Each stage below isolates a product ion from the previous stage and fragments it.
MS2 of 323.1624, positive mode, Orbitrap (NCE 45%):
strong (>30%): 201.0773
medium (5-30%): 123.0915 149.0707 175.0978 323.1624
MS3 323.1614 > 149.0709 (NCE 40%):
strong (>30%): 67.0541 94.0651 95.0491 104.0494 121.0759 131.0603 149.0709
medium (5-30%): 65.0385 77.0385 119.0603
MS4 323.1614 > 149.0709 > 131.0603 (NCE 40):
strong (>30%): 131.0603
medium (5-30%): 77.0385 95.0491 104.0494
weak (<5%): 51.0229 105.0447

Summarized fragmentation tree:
C17H19N6O+ -(C9H10N4)-> C8H9N2O+ -(H2O)-> C8H7N2+
Question: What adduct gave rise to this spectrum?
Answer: [M+H]+
Question: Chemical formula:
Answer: C17H18N6O
Question: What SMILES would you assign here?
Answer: CC(C)c1ncncc1C(=O)Nc1cccc(-c2nncn2C)c1
